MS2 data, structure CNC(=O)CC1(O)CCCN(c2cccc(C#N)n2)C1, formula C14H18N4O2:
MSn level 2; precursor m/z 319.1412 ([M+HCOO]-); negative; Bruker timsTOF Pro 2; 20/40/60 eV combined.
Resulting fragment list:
BIG PEAKS [> 30 %]: 200.0828 | MID-SIZE PEAKS [5–30 %]: 273.1359 157.0280 | SMALL PEAKS [≤ 5 %]: 118.0409
